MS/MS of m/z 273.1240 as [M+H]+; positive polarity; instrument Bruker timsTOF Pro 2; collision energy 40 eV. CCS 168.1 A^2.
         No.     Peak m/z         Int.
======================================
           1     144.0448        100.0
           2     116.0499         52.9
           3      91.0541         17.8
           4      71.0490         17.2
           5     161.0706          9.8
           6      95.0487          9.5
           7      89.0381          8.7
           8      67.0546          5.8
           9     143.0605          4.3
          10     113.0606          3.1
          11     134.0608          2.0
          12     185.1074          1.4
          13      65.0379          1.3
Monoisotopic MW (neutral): 272.1161. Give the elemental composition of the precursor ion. C15H17N2O3+. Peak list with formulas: 144.0448 C9H6NO+, 116.0499 C8H6N+, 91.0541 C7H7+. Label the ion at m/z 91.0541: C7H7+. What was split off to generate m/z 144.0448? C6H11NO2. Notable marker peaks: 91.0541 = benzyl/tropylium. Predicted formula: C15H16N2O3. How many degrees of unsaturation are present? 9. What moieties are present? carboxylic acid, amide, nitrile, benzene ring. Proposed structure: N#CCc1ccc(C(=O)NC(CC(=O)O)C2CC2)cc1. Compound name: 3-{[4-(cyanomethyl)phenyl]formamido}-3-cyclopropylpropanoic acid.
